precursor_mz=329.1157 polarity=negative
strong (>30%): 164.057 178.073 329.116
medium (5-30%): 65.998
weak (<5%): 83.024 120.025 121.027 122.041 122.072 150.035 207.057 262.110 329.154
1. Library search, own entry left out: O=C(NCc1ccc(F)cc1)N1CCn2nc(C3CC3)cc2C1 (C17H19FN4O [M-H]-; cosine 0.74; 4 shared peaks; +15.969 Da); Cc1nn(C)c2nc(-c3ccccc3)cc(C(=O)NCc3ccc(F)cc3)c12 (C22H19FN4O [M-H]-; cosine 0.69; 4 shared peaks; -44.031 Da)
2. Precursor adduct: [M-H]-
3. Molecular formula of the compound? C15H15FN6O2
4. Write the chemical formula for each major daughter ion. 178.073 C7H8N5O-; 164.057 C6H6N5O-
5. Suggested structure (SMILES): n1cn(CC(=O)NCc2ccc(F)cc2)c(=O)c2nnn(CC)c12
6. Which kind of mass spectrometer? Orbitrap ID-X
7. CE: 20% (normalized)
